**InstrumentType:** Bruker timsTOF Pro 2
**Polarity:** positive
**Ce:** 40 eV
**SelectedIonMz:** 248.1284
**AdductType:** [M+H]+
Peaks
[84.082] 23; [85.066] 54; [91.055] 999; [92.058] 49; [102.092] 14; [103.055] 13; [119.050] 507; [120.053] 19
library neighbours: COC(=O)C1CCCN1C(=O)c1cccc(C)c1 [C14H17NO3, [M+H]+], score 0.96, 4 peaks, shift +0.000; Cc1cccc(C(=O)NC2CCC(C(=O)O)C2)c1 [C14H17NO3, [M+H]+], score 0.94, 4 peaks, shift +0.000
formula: C14H17NO3
diagnostic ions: 91.055 = benzyl/tropylium
rdbe: 7
smiles: c12ccccc1CC(C(=O)NCC1CCCO1)O2
